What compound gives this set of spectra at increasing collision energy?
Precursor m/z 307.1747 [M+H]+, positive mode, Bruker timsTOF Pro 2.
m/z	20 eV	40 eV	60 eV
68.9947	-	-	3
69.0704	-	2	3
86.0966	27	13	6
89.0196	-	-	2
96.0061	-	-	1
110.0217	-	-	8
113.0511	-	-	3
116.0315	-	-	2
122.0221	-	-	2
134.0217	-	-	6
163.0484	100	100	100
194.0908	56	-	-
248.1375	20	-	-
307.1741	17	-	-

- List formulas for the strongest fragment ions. 248.1375 C11H17F3N3+; 194.0908 C7H11F3N3+; 163.0484 C6H6F3N2+; 86.0966 C5H12N+
- Chemical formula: C13H21F3N4O
- Inferred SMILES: C(N)(C(=O)N(C)Cc1cn(C)nc1C(F)(F)F)C(C)CC
